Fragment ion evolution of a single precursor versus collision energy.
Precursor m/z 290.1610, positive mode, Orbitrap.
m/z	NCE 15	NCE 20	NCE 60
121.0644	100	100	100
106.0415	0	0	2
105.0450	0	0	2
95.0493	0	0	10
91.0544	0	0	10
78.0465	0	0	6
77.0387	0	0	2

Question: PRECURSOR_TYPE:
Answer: [M+H]+
Question: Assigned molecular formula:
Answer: C14H19N5O2
Question: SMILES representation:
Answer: COc1ccc(Cn2nnnc2N2CCCOCC2)cc1
